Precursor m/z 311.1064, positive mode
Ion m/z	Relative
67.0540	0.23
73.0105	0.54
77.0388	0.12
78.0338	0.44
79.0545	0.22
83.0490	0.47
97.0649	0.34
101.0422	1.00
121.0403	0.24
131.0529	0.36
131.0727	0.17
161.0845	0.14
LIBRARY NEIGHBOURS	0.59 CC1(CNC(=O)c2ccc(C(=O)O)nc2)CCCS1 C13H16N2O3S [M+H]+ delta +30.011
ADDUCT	[M+H]+
CANDIDATE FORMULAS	C14H24ClFS2 (-0.2 ppm), C14H18N2O4S (+1.3 ppm), C11H19FN2O5S (-2.4 ppm), C10H11F5N6 (+8.3 ppm), C12H17F3N2O2S (+9.2 ppm); 56 CHNOPSFCl formulas within 10 ppm
FORMULA	C14H18N2O4S
FRAGMENTS	101.0422 C5H9S+, 83.0490 C5H7O+, 73.0105 C3H5S+
GROUPS	carboxylic acid; amide; thioether; pyridine
SMILES	CSC1(CNC(=O)c2ccc(C(=O)O)nc2)CCOCC1
NAME	5-({[4-(methylsulfanyl)oxan-4-yl]methyl}carbamoyl)pyridine-2-carboxylic acid
INSTRUMENT	Bruker timsTOF Pro 2
COLLISION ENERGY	60 eV
CCS	179.7
